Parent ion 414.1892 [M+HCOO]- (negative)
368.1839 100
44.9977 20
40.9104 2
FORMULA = C18H23N7O2
RDBE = 11
SMILES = C(=O)(NCC12CCCC1CN(c1ccc3nnnn3n1)C2)C1=CCOCC1
INSTRUMENT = Orbitrap ID-X
COLLISION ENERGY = 20% (normalized)
